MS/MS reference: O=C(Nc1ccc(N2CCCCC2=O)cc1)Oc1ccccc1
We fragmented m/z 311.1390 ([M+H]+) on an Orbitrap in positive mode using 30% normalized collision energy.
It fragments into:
strong (>30%): 95.0489 [C6H7O+] 217.0972 [C12H13N2O2+] 311.1391 [C18H19N2O3+]
medium (5-30%): 106.0649 [C7H8N+]
weak (<5%): 189.1023 [C11H13N2O+]
